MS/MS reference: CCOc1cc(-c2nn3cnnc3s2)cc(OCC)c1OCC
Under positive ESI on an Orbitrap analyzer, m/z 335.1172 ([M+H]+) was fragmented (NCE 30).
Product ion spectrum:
335.1174 Th / 46 <C15H19N4O3S+>
307.0864 Th / 7 <C13H15N4O3S+>
291.0552 Th / 6 <C12H11N4O3S+>
279.0549 Th / 9 <C11H11N4O3S+>
278.0471 Th / 7 <C11H10N4O3S+>
277.0394 Th / 12 <C11H9N4O3S+>
261.0446 Th / 11 <C11H9N4O2S+>
260.0367 Th / 7
251.0235 Th / 6
235.1205 Th / 45
233.0495 Th / 7 <C10H9N4OS+>
233.0130 Th / 9
221.0923 Th / 8
207.0892 Th / 100
179.0578 Th / 51
151.0264 Th / 32
